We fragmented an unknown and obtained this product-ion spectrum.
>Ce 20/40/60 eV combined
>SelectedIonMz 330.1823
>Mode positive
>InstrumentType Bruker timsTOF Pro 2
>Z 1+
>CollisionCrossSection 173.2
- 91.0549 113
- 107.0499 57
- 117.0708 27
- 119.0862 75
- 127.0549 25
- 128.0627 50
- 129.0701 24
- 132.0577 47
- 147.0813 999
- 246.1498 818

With [M+H]+ as the ion type, we get M = 330.1823 - 1.0073 = 329.1750.
There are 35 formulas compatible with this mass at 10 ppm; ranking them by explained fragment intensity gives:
C18H23N3O3 +3.3 ppm, 100%
C11H23N9OS +1.2 ppm, 99%
C12H24N7O2P +6.4 ppm, 99%
C13H21F2N7O -7.7 ppm, 99%
Fragment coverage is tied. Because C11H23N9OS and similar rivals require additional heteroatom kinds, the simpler C18H23N3O3 is chosen (+3.3 ppm; RDBE 9).
Fragments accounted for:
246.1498 C15H20NO2+, loss of C3H4N2O
147.0813 C10H11O+, loss of C8H13N3O2
132.0577 C7H6N3+, loss of C11H18O3
128.0627 C10H8+, loss of C8H16N3O3
119.0862 C9H11+, loss of C9H13N3O3
107.0499 C7H7O+, loss of C11H17N3O2; hydroxybenzyl
91.0549 C7H7+, loss of C11H17N3O3; benzyl/tropylium
Q: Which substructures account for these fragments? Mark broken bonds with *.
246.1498 *C1C(C)OCCN1CCc1ccc2c(c1)CCO2
147.0813 *CCc1ccc2c(c1)CCO2
Formula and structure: C18H23N3O3; Cc1noc(C2C(C)OCCN2CCc2ccc3c(c2)CCO3)n1
